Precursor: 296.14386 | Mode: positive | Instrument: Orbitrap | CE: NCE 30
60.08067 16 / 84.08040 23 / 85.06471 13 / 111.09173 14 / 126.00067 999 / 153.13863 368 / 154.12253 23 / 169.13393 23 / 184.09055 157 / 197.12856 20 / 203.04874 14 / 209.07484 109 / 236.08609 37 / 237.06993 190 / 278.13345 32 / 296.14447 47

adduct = [M+H]+
formula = C14H21N3O2S
diagnostic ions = 84.08040 = tetrahydropyridinium (piperidine type)
smiles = CCCNC(=O)C1CCCN(C(=O)c2csnc2C)C1
